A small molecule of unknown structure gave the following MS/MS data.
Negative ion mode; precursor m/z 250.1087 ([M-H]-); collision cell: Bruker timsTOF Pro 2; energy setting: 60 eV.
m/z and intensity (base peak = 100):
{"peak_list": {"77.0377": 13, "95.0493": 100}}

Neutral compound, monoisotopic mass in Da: 251.1158. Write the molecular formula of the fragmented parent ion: C13H16NO4-. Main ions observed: 95.0493 C6H7O-; 77.0377 C6H5-. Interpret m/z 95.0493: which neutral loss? C7H9NO3. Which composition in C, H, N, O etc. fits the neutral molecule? C13H17NO4. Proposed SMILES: CCc1ccc(C(=O)NC2CCC(C(=O)O)C2)o1.
